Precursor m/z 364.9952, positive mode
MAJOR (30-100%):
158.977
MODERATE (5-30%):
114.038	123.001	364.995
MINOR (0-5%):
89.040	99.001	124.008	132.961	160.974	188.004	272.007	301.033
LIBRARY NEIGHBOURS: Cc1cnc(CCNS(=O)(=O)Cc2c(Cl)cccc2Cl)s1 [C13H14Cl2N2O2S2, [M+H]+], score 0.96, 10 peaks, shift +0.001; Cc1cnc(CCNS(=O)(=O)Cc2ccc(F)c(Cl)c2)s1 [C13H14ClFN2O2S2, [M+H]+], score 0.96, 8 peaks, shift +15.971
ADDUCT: [M+H]+
FORMULA: C13H14Cl2N2O2S2
PRECURSOR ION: C13H15Cl2N2O2S2+
FRAGMENTS: 123.001 C5H3N2S+; 114.038 C5H8NS+
SMILES: Cc1cnc(CCNS(=O)(=O)Cc2ccc(Cl)cc2Cl)s1
INSTRUMENT: Bruker timsTOF Pro 2
COLLISION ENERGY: 20/40/60 eV combined
CCS: 177.1
